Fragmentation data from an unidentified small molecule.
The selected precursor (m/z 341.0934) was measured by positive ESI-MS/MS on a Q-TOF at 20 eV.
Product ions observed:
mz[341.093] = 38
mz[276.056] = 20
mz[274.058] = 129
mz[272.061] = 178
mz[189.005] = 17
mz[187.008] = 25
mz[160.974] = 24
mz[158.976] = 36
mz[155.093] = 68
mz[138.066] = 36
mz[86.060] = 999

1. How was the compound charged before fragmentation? [M+H]+
2. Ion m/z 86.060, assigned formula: C4H8NO+
3. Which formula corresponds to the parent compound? C15H18Cl2N4O
4. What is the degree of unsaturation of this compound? 8
5. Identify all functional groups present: amide, benzene ring, aryl chloride
6. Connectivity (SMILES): CC(C)(NC(=O)CCCn1cncn1)c1c(Cl)cccc1Cl
